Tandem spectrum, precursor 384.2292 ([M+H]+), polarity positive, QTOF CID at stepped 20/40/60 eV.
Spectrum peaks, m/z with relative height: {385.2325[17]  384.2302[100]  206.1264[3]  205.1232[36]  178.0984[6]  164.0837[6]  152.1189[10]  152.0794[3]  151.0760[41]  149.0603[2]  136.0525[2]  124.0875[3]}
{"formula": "C22H29N3O3", "groups": "amide; methoxy; benzene ring; pyrazole", "smiles": "CCn1nc(NC(=O)C2(c3ccc(OC)c(OC)c3)CCCC2)cc1C1CC1", "name": "N-(5-cyclopropyl-1-ethyl-1H-pyrazol-3-yl)-1-(3,4-dimethoxyphenyl)cyclopentane-1-carboxamide"}
